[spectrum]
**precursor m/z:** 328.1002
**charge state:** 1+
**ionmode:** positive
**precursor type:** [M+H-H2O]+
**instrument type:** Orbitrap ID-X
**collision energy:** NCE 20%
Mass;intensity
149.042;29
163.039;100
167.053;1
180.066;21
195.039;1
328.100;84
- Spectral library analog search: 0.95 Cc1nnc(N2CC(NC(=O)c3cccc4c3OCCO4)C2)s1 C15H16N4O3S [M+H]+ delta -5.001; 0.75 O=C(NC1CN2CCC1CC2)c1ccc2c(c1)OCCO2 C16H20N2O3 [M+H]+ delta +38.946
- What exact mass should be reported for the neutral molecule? 345.1035
- Chemical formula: C18H19NO4S
- Assigned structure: COC(=O)c1ccc(C(=O)NCC2(O)CCCc3sccc32)cc1
